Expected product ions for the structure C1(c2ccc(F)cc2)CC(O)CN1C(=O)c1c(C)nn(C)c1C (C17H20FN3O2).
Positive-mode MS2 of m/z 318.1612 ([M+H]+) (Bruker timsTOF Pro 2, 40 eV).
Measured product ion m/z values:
major (>30%): 137.071 [C7H9N2O+]
moderate (5-30%): 318.162 [C17H21FN3O2+] 196.109 [C9H14N3O2+] 147.061 [C10H8F+] 123.061 [C8H8F+] 111.092 [C6H11N2+]
minor (<5%): 109.077 103.055
CCS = 171.9
